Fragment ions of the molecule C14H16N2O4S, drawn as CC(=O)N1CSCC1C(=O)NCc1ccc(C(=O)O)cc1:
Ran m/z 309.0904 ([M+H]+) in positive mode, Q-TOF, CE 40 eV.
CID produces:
88.022	100	C3H6NS+
130.033	20	C5H8NOS+
135.043	14	C8H7O2+
136.047	8
Collision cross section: 173.3
